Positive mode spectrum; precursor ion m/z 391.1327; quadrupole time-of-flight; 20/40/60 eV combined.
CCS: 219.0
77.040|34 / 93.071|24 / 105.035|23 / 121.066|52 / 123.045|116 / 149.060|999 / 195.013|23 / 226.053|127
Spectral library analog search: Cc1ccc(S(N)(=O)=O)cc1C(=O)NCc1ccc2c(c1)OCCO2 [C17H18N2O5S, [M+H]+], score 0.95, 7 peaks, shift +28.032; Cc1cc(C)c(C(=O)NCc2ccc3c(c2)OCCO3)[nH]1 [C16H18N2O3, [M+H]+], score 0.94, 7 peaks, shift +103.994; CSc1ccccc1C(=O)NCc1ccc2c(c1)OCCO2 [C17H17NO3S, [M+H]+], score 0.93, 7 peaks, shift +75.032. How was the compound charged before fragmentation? [M+H]+. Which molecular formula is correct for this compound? C19H22N2O5S. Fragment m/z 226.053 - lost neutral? C9H11NO2. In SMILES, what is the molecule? CNS(=O)(=O)c1cc(C(=O)NCc2ccc3c(c2)OCCO3)cc(C)c1C.
